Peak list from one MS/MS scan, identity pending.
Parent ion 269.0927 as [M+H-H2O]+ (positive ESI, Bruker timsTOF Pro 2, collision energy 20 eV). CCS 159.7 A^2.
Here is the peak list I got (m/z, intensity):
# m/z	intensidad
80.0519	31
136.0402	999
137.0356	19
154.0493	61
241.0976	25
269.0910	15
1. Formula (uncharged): C15H14N2O4
2. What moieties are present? carboxylic acid, amide, benzene ring
3. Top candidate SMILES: n1c(C(=O)Nc2ccccc2CC(=O)O)coc1C1CC1
